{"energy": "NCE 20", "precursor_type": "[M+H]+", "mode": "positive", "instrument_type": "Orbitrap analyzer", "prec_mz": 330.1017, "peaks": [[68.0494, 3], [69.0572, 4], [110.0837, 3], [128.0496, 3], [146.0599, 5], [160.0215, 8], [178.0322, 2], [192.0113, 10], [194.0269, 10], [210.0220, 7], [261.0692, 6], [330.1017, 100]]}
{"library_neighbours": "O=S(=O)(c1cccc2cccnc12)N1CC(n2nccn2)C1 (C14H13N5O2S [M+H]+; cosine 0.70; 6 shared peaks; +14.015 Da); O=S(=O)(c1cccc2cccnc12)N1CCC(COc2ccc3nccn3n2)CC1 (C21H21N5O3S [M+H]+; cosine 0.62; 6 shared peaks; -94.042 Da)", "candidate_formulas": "C14H17ClFN3O3 (+0.5 ppm), C15H15N5O2S (-0.7 ppm), C11H18ClF2N3O4 (-2.9 ppm); 30 CHNOPSFCl formulas within 5 ppm", "formula": "C15H15N5O2S", "fragments": "261.0692 C13H13N2O2S+, 194.0269 C9H8NO2S+, 192.0113 C9H6NO2S+, 128.0496 C9H6N+, 69.0572 C4H7N+, 68.0494 C4H6N+", "smiles": "O=S(=O)(c1cccc2cccnc12)N1CCC(n2ccnn2)C1"}
